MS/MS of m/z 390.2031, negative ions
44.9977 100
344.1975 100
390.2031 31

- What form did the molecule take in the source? [M+HCOO]-
- Empirical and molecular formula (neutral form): C19H27N3O3
- Main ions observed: 344.1975 C19H26N3O3-
- Determine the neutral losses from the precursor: CH2O2 (formic acid from the adduct) to 344.1975
- In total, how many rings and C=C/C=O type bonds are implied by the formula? 8
- Give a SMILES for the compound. NC(=O)c1cccc(C(=O)NC2CCN(C3CCCCC3O)CC2)c1
- MS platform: Orbitrap ID-X
- Which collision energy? 15% (normalized)
